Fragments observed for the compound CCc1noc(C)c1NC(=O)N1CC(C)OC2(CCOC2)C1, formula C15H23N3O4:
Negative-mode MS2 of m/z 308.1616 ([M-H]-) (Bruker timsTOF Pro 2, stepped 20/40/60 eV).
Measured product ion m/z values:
- 82.0661 | 12 [C5H8N-]
- 85.0296 | 18 [C4H5O2-]
- 98.0248 | 51 [C4H4NO2-]
- 108.0456 | 13 [C6H6NO-]
- 125.0720 | 9 [C6H9N2O-]
- 138.0926 | 8 [C8H12NO-]
- 152.0595 | 72 [C7H8N2O2-]
- 156.1031 | 49 [C8H14NO2-]
- 209.0933 | 54 [C10H13N2O3-]
- 253.1195 | 46 [C12H17N2O4-]
- 266.1507 | 10 [C13H20N3O3-]
- 308.1620 | 100 [C15H22N3O4-]
Collision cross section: 176.7
